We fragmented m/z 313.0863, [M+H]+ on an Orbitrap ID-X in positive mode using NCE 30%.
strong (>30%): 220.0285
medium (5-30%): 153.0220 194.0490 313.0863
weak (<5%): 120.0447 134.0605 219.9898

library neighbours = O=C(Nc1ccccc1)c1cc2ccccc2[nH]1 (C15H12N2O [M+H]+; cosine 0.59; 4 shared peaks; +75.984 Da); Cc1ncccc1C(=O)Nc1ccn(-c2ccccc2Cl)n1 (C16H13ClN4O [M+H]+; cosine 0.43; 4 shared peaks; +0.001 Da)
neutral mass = 312.0778
candidate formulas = C10H18Cl2F4N2 (+2.3 ppm), C8H17ClF4N4S (-2.7 ppm), C9H12F4N6S (+3.2 ppm), C13H16N2O5S (+3.3 ppm), C16H13ClN4O (+4.0 ppm); 32 CHNOPSFCl formulas within 5 ppm
formula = C16H13ClN4O
rdbe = 12
smiles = Cc1c(C(=O)Nc2ccccc2)cnn1-c1cccnc1Cl
